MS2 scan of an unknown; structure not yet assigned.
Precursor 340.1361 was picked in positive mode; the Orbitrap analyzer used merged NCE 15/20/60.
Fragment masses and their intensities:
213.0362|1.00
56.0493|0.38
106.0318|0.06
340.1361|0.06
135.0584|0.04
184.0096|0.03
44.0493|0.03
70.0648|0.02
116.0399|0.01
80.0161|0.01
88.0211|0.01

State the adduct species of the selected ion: [M+H]+. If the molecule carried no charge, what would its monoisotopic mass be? 339.1286. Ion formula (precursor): C12H26N3O4S2+. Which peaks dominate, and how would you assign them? 213.0362 C5H13N2O3S2+; 184.0096 C4H10NO3S2+; 135.0584 C4H11N2OS+; 106.0318 C3H8NOS+; 56.0493 C3H6N+. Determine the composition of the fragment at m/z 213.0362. C5H13N2O3S2+. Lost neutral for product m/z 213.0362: C7H13NO. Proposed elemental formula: C12H25N3O4S2. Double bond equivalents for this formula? 2. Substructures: sulfonamide; urea. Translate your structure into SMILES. CCC(C)(C)CNC(=O)N1CCS(=O)(=NS(C)(=O)=O)CC1.
